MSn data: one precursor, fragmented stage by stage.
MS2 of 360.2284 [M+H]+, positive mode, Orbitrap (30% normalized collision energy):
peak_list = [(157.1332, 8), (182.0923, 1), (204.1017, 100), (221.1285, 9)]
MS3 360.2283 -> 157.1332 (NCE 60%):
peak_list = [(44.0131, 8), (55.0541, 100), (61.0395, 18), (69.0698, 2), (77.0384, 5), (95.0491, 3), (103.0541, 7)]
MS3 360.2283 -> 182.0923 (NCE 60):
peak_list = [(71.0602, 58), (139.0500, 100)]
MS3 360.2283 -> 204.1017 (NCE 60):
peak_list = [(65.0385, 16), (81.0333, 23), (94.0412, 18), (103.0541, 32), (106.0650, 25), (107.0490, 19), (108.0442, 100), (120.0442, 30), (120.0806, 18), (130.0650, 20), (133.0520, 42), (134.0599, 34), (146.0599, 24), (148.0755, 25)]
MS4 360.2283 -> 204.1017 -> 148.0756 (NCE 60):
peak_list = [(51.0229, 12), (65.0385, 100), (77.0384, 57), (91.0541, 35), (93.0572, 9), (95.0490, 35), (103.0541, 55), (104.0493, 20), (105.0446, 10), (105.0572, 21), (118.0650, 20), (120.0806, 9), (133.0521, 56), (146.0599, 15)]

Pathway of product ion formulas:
C20H30N3O3+ -(C12H13NO2)-> C8H17N2O+
C20H30N3O3+ -(C12H18O)-> C8H12N3O2+
C20H30N3O3+ -(C8H16N2O)-> C12H14NO2+ -(C3H4O)-> C9H10NO+
1. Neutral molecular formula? C20H29N3O3
2. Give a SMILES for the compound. CCOc1ccc(N2CC(NC(=O)NC3CCCCC3C)CC2=O)cc1
